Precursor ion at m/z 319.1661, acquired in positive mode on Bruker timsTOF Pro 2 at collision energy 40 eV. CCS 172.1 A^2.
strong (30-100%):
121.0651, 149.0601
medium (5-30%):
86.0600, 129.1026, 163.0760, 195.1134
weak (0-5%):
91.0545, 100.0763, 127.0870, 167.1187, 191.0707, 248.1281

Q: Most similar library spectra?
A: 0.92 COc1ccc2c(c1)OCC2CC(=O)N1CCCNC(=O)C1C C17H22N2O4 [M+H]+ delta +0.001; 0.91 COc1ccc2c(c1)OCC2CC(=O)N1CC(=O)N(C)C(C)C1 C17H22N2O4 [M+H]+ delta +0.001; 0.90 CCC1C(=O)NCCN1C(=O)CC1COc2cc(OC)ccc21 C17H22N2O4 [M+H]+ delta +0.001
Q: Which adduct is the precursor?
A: [M+H]+
Q: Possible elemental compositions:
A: C14H23FN2O5 (-0.9 ppm), C20H21F3 (-2.2 ppm), C17H22N2O4 (+2.7 ppm), C11H23N6O3P (+6.0 ppm), C18H23FN2S (+7.0 ppm); 34 CHNOPSFCl formulas within 10 ppm
Q: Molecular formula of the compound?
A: C17H22N2O4
Q: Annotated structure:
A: COc1ccc2c(c1)OCC2CC(=O)N1CCN(C)C(=O)C1C
Q: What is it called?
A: 4-[2-(6-methoxy-2,3-dihydro-1-benzofuran-3-yl)acetyl]-1,3-dimethylpiperazin-2-one
